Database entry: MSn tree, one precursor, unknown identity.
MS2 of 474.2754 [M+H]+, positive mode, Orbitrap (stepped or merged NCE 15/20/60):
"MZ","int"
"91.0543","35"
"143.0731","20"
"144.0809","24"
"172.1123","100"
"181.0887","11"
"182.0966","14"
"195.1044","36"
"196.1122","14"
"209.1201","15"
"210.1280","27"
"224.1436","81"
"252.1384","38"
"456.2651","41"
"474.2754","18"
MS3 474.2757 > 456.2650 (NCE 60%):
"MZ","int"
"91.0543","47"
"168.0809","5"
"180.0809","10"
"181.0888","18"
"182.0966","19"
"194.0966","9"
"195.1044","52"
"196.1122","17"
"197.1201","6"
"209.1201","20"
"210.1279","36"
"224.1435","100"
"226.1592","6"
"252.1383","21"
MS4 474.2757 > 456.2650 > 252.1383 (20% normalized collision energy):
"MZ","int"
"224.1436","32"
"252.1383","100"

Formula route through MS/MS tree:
C29H36N3O3+ -(H2O)-> C29H34N3O2+ -(C12H16N2O)-> C17H18NO+
{"formula": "C29H35N3O3", "smiles": "CCc1cccc2c3c([nH]c12)C(CC)(CC(=O)NCC1CC(=O)N(Cc2ccccc2)C1)OCC3"}
